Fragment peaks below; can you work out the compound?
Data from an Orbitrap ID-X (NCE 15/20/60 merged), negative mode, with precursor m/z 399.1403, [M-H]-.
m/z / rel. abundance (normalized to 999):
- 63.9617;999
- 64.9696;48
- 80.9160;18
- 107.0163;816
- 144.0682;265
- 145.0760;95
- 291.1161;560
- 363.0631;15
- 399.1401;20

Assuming [M-H]-, what neutral mass results? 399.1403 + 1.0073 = 400.1476 Da.
Formula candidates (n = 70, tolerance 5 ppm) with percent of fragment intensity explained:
C11H25FN8O3S2 +0.2 ppm, 95%
C18H25FN2O5S +1.9 ppm, 99%
C18H28N2O4S2 -3.7 ppm, 99%
Rather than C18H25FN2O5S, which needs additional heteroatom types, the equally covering C18H28N2O4S2 is selected (-3.7 ppm, RDBE 6).
Assigned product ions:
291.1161 C15H19N2O2S-, loss of C3H8O2S
145.0760 C9H9N2-, loss of C9H18O4S2
144.0682 C9H8N2-, loss of C9H19O4S2
107.0163 C3H7O2S-, loss of C15H20N2O2S
64.9696 HO2S-, loss of C18H26N2O2S
63.9617 O2S-, loss of C18H27N2O2S
Pieces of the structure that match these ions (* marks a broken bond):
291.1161 *N1CCCc2cc(NS(=O)(=O)C3CCCCC3)ccc21
145.0760 *Nc1ccc2c(c1)CCCN2*
144.0682 *Nc1ccc2c(c1)CCCN2*
107.0163 *S(=O)(=O)CCC
Spectrum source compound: CCCS(=O)(=O)N1CCCc2cc(NS(=O)(=O)C3CCCCC3)ccc21, C18H28N2O4S2.
Alternative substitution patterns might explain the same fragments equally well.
